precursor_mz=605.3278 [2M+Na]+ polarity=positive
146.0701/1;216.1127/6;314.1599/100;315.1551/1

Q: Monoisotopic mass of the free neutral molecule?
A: 291.1695
Q: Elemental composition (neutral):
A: C14H21N5O2
Q: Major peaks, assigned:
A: 314.1599 C14H21N5NaO2+
Q: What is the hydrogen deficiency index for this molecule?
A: 7
Q: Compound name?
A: (3S,4S)-N-methyl-N-[(4-methyl-1H-pyrazol-3-yl)methyl]-4-[(1-methyl-1H-pyrazol-4-yl)oxy]oxolan-3-amine
Q: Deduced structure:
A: Cc1c[nH]nc1CN(C)C1COCC1Oc1cnn(C)c1
Q: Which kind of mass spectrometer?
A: Bruker timsTOF Pro 2
Q: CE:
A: 40 eV
Q: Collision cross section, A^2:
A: 227.0
